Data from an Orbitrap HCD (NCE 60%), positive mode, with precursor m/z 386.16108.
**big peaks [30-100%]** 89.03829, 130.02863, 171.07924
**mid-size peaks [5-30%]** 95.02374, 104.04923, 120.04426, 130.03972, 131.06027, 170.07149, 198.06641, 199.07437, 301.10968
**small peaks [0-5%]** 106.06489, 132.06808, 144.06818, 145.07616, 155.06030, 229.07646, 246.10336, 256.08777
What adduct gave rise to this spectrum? [M+H]+
Formula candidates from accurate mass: C22H19N5O2 (-0.2 ppm), C11H24FN7O5S (-1.5 ppm), C17H19F4N5O (+3.2 ppm), C12H25F5N3O3P (-4.1 ppm), C11H21F2N7O6 (+4.3 ppm); 45 CHNOPSFCl formulas within 5 ppm
Proposed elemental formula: C22H19N5O2
Peak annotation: 171.07924 C10H9N3+, 130.02863 C8H4NO+, 89.03829 C7H5+
Molecular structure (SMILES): Cc1ccc(C(=O)NC2CC2)cc1-n1ncc(C(=O)c2cccc(C#N)c2)c1N
Annotated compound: Acumapimod
